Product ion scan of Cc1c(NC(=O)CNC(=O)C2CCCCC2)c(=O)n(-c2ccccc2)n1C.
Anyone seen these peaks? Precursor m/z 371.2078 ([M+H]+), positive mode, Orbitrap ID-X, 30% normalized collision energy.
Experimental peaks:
Product m/z	I(rel)	ion
56.049	7	C3H6N+
83.060	3	C4H7N2+
83.085	3	C6H11+
112.112	2	C7H14N+
159.092	4	C10H11N2+
187.087	4	C11H11N2O+
204.113	100	C11H14N3O+
214.098	24	C12H12N3O+
243.124	4	C13H15N4O+
244.108	4	C13H14N3O2+
261.135	32	C13H17N4O2+
353.197	7	C20H25N4O2+
371.208	12	C20H27N4O3+
